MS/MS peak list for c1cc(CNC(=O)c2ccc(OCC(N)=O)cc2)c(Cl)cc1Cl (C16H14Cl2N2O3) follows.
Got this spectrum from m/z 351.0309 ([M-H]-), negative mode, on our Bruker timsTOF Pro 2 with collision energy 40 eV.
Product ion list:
92.0267 (100), 120.0219 (64), 118.0311 (52), 93.0345 (52), 294.0098 (48), 117.0467 (46), 92.0497 (19), 221.0481 (16), 293.0215 (12), 228.0216 (5), 134.0460 (5), 134.0505 (4), 106.0423 (3), 148.0422 (2), 199.9645 (2), 107.0496 (2)
Ion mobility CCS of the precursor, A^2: 188.3
